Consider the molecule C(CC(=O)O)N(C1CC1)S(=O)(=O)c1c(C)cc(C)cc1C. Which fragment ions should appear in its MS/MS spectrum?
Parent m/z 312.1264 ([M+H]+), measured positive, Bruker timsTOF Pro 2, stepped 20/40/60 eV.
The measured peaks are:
68.050, 7 "C4H6N+" / 70.066, 24 "C4H8N+" / 77.039, 8 "C6H5+" / 84.081, 18 "C5H10N+" / 91.055, 32 / 103.055, 6 "C8H7+" / 104.062, 7 "C8H8+" / 105.070, 5 "C8H9+" / 110.061, 9 "C6H8NO+" / 117.071, 9 "C9H9+" / 119.086, 100 "C9H11+" / 128.071, 20 "C6H10NO2+" / 129.079, 13 "C6H11NO2+" / 139.058, 6 "C8H11S+" / 183.048, 22 "C9H11O2S+" / 252.106, 37 "C13H18NO2S+"
Collision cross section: 162.3
